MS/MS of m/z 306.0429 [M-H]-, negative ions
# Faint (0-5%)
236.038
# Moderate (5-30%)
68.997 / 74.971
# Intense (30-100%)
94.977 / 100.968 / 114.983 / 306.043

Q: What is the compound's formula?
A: C12H12F3NO3S
Q: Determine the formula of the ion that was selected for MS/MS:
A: C12H11F3NO3S-
Q: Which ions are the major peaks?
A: 114.983 C2H2F3S-; 100.968 CF3S-; 94.977 C2HF2S-
Q: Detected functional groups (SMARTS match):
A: amide; thioether; benzene ring; trifluoromethyl
Q: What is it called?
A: N-[(2,3-dihydro-1,4-benzodioxin-6-yl)methyl]-2-[(trifluoromethyl)sulfanyl]acetamide
Q: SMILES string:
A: O=C(CSC(F)(F)F)NCc1ccc2c(c1)OCCO2
Q: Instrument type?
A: Bruker timsTOF Pro 2
Q: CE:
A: 20 eV
Q: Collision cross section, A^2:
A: 168.8
